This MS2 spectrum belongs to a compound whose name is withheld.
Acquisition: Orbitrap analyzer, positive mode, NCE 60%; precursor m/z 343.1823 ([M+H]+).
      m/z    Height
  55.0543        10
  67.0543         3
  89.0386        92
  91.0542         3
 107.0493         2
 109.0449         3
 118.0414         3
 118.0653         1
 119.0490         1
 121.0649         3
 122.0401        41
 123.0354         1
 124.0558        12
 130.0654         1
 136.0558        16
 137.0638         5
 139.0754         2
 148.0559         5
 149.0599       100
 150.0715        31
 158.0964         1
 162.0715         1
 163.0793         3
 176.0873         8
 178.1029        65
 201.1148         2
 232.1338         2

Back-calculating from [M+H]+, 343.1823 - 1.0073 yields a neutral mass of 342.1750 Da.
Within 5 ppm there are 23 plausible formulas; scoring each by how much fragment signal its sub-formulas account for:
C13H23FN8S -0.1 ppm, 73%
C17H24F2N2O3 -1.4 ppm, 100%
C20H23FN2O2 +2.0 ppm, 100%
C12H22N8O4 -4.0 ppm, 53%
C15H24ClFN6 +4.5 ppm, 72%
Peak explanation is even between C20H23FN2O2 and C17H24F2N2O3. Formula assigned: C20H23FN2O2 (+2.0 ppm, RDBE 10).
Key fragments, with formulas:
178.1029 C11H13FN+, loss of C9H11NO2
176.0873 C11H11FN+, loss of C9H13NO2
150.0715 C9H9FN+, loss of C11H15NO2
149.0599 C9H9O2+, loss of C11H15FN2
136.0558 C8H7FN+, loss of C12H17NO2
124.0558 C7H7FN+, loss of C13H17NO2
122.0401 C7H5FN+, loss of C13H19NO2
89.0386 C7H5+, loss of C13H19FN2O2
55.0543 C4H7+, loss of C16H17FN2O2
Parts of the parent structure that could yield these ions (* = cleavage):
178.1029 *C1CCCN(c2ccccc2F)C1
176.0873 *C1CCCN(c2ccccc2F)C1
149.0599 *C(=O)c1ccc(COC)cc1
89.0386 *Cc1ccc(*)cc1
Final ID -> COCc1ccc(C(=O)NC2CCCN(c3ccccc3F)C2)cc1 | C20H23FN2O2
